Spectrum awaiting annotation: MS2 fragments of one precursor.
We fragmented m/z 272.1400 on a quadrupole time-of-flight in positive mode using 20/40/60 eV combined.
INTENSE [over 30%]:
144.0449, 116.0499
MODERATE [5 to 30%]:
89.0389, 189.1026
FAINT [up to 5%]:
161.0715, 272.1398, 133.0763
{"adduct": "[M+H]+", "neutral_mass": "271.1321", "precursor_ion": "C15H18N3O2+", "fragments": "189.1026 C11H13N2O+; 161.0715 C9H9N2O+; 144.0449 C9H6NO+; 116.0499 C8H6N+", "formula": "C15H17N3O2", "rdbe": "9", "groups": "amide, benzene ring, indole, pyrrolidine", "smiles": "CC1CN(C(=O)c2ccc3cc[nH]c3c2)CC1C(N)=O"}
